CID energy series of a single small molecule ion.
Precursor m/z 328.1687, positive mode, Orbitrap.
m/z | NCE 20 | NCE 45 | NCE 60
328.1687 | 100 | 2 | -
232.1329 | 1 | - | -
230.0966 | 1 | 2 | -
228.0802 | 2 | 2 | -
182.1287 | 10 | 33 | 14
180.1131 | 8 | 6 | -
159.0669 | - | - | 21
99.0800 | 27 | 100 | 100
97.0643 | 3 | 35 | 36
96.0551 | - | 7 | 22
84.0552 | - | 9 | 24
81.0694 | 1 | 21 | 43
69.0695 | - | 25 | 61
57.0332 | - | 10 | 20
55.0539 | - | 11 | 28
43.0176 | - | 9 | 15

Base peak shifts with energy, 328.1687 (C15H26N3O3S+) first, then 99.0800 (C6H11O+) at the top of the ramp.
Q: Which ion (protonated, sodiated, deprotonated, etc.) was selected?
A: [M+H]+
Q: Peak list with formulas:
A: 182.1287 C9H16N3O+; 99.0800 C6H11O+; 97.0643 C6H9O+; 96.0551 C4H6N3+; 84.0552 C3H6N3+; 81.0694 C6H9+; 69.0695 C5H9+; 57.0332 C3H5O+
Q: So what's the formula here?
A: C15H25N3O3S
Q: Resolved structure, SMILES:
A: O=S(=O)(Nc1cnn(CC2CCOCC2)c1)C1CCCCC1
